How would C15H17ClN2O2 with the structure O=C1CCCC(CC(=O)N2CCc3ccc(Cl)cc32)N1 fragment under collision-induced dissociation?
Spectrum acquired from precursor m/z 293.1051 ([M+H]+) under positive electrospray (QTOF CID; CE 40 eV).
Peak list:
- 30-100%: 98.0606 [C5H8NO+], 154.0429 [C8H9ClN+]
- 5-30%: 119.0739 [C8H9N+], 196.0530 [C10H11ClNO+]
- 0-5%: 70.0660 [C4H8N+], 162.0110 [C9H5ClN+]
